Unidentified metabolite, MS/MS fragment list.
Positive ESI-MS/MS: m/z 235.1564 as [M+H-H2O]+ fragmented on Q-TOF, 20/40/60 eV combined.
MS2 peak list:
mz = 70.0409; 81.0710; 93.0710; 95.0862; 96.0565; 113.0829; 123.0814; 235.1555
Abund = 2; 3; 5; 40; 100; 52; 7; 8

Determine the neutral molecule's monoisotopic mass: 252.1586
Precursor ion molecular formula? C12H19N4O+
Product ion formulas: 123.0814 C8H11O+, 113.0829 C4H9N4+, 96.0565 C4H6N3+, 95.0862 C7H11+, 93.0710 C7H9+
Ion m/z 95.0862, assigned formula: C7H11+
Which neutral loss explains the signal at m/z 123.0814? C4H8N4
What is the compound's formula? C12H20N4O2
Calc. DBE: 5
What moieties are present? amide, alcohol
Annotation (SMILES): CC(NC(=O)CC1(O)CCCCC1)c1nc[nH]n1
